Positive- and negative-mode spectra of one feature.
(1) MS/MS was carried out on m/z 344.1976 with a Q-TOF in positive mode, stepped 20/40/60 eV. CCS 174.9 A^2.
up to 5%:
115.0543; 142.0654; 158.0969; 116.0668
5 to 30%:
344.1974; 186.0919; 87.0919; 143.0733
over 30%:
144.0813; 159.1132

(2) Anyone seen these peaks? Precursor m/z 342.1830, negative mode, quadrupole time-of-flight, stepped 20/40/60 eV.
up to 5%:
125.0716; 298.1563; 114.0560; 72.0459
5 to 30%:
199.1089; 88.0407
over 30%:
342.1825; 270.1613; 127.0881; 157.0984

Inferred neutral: 343.1903 from 344.1976 as [M+H]+; 343.1903 from 342.1830 as [M-H]-
What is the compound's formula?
C19H25N3O3
Product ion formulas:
from the [M-H]- precursor, 270.1613 C16H20N3O-; 199.1089 C9H15N2O3-; 157.0984 C7H13N2O2-; 127.0881 C6H11N2O-; 88.0407 C3H6NO2-
Can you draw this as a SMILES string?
Cc1ccc2[nH]cc(CCC(=O)N3CCN(C(=O)C(C)O)CC3)c2c1
